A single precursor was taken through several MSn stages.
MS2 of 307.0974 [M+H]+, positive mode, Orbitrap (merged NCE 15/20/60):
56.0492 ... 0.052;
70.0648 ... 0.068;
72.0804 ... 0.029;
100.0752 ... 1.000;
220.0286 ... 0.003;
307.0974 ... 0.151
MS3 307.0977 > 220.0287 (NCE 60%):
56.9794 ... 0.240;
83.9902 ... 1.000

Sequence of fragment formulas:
C12H15N6O2S+ -(C4H9NO)-> C8H6N5OS+
Write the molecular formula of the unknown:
C12H14N6O2S
Identify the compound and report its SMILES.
Cc1cc(-c2nn3c(CN4CCOCC4)nnc3s2)no1
